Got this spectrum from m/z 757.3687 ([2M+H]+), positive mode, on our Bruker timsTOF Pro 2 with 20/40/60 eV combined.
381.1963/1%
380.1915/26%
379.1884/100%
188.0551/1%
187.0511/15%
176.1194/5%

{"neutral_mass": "378.1804", "formula": "C20H22N6O2", "fragments": "379.1884 C20H23N6O2+, 187.0511 C10H7N2O2+, 176.1194 C10H14N3+", "smiles": "Cc1ccc(N2CCCC(NC(=O)c3ccc(-n4cc[nH]c4=O)cc3)C2)nn1"}
